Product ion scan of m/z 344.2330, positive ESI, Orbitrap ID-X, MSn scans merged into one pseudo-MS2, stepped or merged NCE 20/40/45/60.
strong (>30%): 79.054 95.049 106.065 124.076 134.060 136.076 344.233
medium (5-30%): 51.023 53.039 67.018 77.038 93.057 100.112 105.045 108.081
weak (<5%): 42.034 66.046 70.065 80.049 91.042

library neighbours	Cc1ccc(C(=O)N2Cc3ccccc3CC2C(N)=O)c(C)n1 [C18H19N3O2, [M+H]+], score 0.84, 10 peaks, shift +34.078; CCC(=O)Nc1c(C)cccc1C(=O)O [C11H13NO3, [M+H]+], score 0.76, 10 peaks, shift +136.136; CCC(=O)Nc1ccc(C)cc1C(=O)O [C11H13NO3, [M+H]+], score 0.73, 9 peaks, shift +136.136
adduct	[M+H]+
neutral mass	343.2260
formula	C20H29N3O2
fragments	134.060 C8H8NO+, 124.076 C7H10NO+, 106.065 C7H8N+
name	2,6-dimethyl-3-[4-(4-methylpiperidine-1-carbonyl)piperidine-1-carbonyl]pyridine
smiles	Cc1ccc(C(=O)N2CCC(C(=O)N3CCC(C)CC3)CC2)c(C)n1
